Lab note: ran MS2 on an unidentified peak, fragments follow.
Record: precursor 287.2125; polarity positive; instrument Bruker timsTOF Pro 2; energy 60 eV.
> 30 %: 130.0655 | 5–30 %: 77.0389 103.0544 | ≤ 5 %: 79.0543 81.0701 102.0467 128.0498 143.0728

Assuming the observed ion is [M+H]+, M is 287.2125 - 1.0073 = 286.2052 Da.
Filtering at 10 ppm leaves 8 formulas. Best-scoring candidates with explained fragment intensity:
C15H27FN2O2 -1.5 ppm, 4%
C18H26N2O +2.5 ppm, 100%
C16H31O2P -3.3 ppm, 4%
C11H23FN8 +7.9 ppm, 13%
Most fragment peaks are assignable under C18H26N2O, so it is kept (+2.5 ppm, RDBE 7).
The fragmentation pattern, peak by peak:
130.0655 C9H8N+, loss of C9H19NO; indolylmethyl (quinolinium)
128.0498 C9H6N+, loss of C9H21NO
77.0389 C6H5+, loss of C12H22N2O; phenyl
The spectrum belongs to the C18H26N2O compound CC(CCc1c[nH]c2ccccc12)NC1CCCC(O)C1.
No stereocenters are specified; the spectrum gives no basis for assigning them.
